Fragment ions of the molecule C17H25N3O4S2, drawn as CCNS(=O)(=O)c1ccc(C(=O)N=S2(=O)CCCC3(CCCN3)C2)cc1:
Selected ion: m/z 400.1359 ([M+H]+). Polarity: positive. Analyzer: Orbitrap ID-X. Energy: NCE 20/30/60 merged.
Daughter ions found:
strong [above 30% of base peak]: 110.0965 [C7H12N+]; 172.0793 [C8H14NOS+] | medium [5-30%]: 122.0966 [C8H12N+]; 96.0810 [C6H10N+]; 142.0690 [C7H12NS+] | weak [below 5%]: 82.0654 [C5H8N+]; 108.0811 [C7H10N+]; 94.0655 [C6H8N+]; 79.0544 [C6H7+]; 400.1366 [C17H26N3O4S2+]; 68.0497 [C4H6N+]; 81.0701 [C6H9+]; 148.0765; 124.1121 [C8H14N+]
